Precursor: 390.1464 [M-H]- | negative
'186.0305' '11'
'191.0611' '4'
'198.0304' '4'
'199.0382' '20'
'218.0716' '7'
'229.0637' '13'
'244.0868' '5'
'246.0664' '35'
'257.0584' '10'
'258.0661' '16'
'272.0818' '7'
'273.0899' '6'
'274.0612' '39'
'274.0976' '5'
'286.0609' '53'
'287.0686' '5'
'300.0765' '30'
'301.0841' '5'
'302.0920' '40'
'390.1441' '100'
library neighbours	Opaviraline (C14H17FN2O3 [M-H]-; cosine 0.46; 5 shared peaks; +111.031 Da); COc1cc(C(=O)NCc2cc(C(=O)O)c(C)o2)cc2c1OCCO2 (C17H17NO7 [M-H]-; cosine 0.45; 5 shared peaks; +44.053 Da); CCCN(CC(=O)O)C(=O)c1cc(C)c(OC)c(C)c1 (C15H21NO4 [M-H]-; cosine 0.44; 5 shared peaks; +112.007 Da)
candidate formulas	C22H21N3O4 (+1.2 ppm), C11H24ClF2N7O4 (-2.5 ppm), C17H30ClN3OS2 (+4.6 ppm); 53 CHNOPSFCl formulas within 5 ppm
formula	C22H21N3O4
class	Benzodiazines
smiles	C#Cc1cccc(Nc2ncnc3cc4c(cc23)OCCOCCOCCO4)c1
name	Icotinib
instrument	Orbitrap ID-X, MSn scans merged into one pseudo-MS2
collision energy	stepped or merged NCE 20/40/45/60
